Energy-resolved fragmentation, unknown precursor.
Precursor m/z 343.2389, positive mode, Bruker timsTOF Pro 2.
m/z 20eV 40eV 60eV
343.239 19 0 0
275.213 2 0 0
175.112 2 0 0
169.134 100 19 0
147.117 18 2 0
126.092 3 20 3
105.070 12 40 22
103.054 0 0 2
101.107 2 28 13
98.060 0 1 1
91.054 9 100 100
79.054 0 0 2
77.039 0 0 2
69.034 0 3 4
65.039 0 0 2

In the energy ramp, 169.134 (C9H17N2O+) starts as the base peak and 91.054 (C7H7+) ends as it.
ADDUCT	[M+H]+
FRAGMENTS	169.134 C9H17N2O+, 147.117 C11H15+, 126.092 C7H12NO+, 105.070 C8H9+, 101.107 C5H13N2+, 91.054 C7H7+
FORMULA	C21H30N2O2
SMILES	CC(C)C(Cc1ccccc1)C(=O)N1CCCN(C(=O)C2CC2)CC1
